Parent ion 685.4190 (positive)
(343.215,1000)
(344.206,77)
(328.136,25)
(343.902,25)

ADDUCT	[2M+H]+
FORMULA	C19H26N4O2
INSTRUMENT	Bruker timsTOF Pro 2
COLLISION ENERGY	20 eV
